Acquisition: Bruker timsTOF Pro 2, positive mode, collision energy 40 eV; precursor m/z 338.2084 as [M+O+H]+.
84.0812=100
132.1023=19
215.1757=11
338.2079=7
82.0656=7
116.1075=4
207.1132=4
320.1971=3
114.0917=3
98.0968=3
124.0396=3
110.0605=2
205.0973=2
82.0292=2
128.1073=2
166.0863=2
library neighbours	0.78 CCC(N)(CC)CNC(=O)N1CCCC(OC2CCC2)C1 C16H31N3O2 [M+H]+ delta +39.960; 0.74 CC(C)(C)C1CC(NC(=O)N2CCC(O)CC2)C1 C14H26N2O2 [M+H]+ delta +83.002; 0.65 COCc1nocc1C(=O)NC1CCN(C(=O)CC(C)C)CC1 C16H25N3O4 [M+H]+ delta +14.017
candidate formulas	C14H28FN3O4 (-0.5 ppm), C17H27N3O3 (+3.0 ppm), C22H27NO (-9.5 ppm); 15 CHNOPSFCl formulas within 10 ppm
formula	C17H27N3O3
precursor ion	C17H28N3O4+
smiles	Cc1cc(CC(=O)N2CCC(OCCN3CCCC3)CC2)on1
